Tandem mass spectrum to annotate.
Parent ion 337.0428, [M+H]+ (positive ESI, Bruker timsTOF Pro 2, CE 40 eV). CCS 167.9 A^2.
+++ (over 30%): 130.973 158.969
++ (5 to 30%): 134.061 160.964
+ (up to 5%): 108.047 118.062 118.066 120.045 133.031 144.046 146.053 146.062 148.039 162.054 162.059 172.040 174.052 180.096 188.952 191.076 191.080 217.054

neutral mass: 336.0351
precursor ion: C13H13N4O3S2+
fragments: 158.969 C4H3N2OS2+, 134.061 C8H8NO+, 130.973 C3H3N2S2+, 118.066 C8H8N+
formula: C13H12N4O3S2
rdbe: 10
groups: amide, thioether, benzene ring
name: 4-[2-(1,3,4-thiadiazol-2-ylsulfanyl)acetyl]-3,4-dihydro-2H-1,4-benzoxazine-2-carboxamide
smiles: NC(=O)C1CN(C(=O)CSc2nncs2)c2ccccc2O1
